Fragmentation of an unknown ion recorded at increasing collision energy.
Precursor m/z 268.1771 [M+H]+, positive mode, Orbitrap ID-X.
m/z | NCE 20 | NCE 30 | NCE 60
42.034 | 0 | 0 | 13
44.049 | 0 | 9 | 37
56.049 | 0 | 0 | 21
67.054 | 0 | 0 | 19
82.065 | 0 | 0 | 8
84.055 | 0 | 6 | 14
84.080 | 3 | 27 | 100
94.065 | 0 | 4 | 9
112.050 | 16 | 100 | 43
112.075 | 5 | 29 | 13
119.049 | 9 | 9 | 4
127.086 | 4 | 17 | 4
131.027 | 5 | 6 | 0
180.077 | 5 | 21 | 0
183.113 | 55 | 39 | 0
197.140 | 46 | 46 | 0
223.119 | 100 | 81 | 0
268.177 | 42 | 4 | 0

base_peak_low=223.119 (C10H15N4O2+); base_peak_high=84.080 (C5H10N+)
1. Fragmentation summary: 223.119 C10H15N4O2+, 197.140 C9H17N4O+, 180.077 C8H10N3O2+, 127.086 C6H11N2O+, 112.075 C6H10NO+, 112.050 C4H6N3O+, 84.080 C5H10N+, 84.055 C3H6N3+
2. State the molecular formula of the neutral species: C12H21N5O2
3. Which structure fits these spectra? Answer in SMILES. CN(C)c1noc(C2CCCN(C(=O)NCC)C2)n1
